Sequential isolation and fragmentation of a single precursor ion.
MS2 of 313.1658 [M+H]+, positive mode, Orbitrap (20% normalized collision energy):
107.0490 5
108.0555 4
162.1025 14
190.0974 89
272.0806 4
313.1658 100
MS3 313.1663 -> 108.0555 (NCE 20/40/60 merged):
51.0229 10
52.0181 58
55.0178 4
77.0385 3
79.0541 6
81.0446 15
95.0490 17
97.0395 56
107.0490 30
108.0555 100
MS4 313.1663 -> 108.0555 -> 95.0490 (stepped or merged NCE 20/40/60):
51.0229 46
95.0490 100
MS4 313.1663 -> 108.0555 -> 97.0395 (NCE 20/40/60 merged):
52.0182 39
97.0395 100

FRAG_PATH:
C17H21N4O2+ -(C12H15NO2)-> C5H6N3+
formula	C17H20N4O2
smiles	O=C(NCc1cccc(O)c1)C1CCN(c2cnccn2)CC1
